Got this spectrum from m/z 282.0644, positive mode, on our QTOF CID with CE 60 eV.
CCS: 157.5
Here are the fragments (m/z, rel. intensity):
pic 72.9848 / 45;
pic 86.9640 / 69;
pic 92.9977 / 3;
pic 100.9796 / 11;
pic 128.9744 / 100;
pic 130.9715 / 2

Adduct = [M+H]+
Formula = C12H12ClN3O3
Rdbe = 8
Groups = amide; pyrrolidine; furan; aryl chloride
Smiles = Cc1noc(C2CCN(C(=O)c3ccoc3Cl)C2)n1
